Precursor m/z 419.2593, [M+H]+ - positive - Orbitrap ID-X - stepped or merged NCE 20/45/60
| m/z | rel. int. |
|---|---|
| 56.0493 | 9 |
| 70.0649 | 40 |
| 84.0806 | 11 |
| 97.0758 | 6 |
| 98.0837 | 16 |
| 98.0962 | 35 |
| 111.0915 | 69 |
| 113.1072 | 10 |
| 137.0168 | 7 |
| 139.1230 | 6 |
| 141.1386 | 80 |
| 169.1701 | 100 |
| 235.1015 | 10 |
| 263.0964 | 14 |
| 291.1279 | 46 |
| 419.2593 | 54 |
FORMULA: C21H34N6OS
SMILES: o1nc(-c2cccs2)nc1CN1CCN(CCCN2CCN(C(C)C)CC2)CC1
